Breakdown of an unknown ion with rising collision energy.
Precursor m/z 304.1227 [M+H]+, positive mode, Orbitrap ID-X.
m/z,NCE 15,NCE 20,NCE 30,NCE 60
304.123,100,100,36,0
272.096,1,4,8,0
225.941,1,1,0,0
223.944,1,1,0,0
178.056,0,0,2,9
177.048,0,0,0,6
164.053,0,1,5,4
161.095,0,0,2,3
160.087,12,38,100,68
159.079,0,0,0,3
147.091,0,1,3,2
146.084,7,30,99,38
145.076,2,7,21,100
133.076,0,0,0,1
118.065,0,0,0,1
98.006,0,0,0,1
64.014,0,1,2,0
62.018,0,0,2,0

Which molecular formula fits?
C14H17N5OS
Best-matching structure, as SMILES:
N(C)(C)c1ccc(-c2nn3c(CCOC)nnc3s2)cc1
